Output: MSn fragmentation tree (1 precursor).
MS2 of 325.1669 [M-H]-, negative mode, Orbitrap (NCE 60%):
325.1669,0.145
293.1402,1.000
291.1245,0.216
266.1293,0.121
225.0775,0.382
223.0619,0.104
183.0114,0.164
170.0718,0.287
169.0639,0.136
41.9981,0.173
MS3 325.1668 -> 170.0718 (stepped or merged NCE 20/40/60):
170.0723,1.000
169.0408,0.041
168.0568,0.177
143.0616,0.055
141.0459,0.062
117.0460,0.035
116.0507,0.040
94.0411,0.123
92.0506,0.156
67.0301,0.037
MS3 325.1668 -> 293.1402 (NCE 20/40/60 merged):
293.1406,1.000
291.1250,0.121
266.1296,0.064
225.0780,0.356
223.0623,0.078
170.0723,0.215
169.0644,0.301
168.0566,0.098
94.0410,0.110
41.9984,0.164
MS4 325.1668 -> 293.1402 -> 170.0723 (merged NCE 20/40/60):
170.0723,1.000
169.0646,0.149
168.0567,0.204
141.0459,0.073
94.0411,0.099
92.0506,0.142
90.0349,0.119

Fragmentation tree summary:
C18H21N4O2- -(C8H13NO2)-> C10H8N3-
C18H21N4O2- -(CH4O)-> C17H17N4O- -(C7H9NO)-> C10H8N3-
Question: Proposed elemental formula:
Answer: C18H22N4O2
Question: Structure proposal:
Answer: c1cc(Nc2cnccn2)cc(C(=O)N2CCC(C)(OC)CC2)c1
